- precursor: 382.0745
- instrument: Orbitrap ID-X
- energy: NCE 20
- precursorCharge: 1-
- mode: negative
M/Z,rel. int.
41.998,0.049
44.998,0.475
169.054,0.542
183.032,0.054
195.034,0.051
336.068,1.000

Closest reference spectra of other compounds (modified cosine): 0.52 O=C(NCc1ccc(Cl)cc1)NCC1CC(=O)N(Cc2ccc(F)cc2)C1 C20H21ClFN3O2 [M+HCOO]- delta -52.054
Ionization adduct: [M+HCOO]-
Formula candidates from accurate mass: C14H16ClN5OS (-0.3 ppm), C8H17F2N3O7S (+2.3 ppm), C13H20ClNO5S (+3.6 ppm), C17H14F3NOS (+4.4 ppm); 46 CHNOPSFCl formulas within 5 ppm
Based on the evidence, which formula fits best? C14H16ClN5OS
Which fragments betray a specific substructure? 41.998 = cyanate
Translate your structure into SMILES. Cc1nnc(N2CC(NC(=O)NCc3ccc(Cl)cc3)C2)s1
What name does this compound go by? 1-[(4-Chlorophenyl)methyl]-3-[1-(5-methyl-1,3,4-thiadiazol-2-yl)azetidin-3-yl]urea
